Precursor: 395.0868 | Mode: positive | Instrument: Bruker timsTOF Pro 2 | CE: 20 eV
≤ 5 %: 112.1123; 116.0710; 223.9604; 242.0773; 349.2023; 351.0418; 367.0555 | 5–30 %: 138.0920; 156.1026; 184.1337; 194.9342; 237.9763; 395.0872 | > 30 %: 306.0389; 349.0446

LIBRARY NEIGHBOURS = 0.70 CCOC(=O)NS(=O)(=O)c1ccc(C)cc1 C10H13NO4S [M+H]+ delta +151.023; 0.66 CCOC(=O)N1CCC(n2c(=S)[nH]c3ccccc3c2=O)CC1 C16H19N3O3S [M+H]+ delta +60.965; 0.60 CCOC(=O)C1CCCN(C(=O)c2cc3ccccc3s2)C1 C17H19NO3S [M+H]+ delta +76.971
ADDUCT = [M+H]+
FORMULA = C15H23ClN2O4S2
PRECURSOR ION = C15H24ClN2O4S2+
FRAGMENTS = 349.0446 C13H18ClN2O3S2+, 306.0389 C12H17ClNO2S2+, 237.9763 C7H9ClNO2S2+, 223.9604 C6H7ClNO2S2+, 194.9342 C5H4ClO2S2+, 184.1337 C10H18NO2+, 156.1026 C8H14NO2+, 138.0920 C8H12NO+
SMILES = CCOC(=O)N1CCC(C(C)NS(=O)(=O)c2cc(C)c(Cl)s2)CC1
